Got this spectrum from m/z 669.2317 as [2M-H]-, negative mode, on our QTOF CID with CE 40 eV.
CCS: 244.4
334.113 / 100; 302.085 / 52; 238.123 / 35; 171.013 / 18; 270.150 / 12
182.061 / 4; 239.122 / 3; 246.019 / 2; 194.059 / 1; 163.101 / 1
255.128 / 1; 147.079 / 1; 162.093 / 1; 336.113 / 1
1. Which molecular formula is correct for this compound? C17H21NO4S
2. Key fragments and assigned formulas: 334.113 C17H20NO4S-; 302.085 C16H16NO3S-
3. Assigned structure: c1(N(CC(C)C)S(=O)(=O)c2ccccc2OC)cccc(O)c1
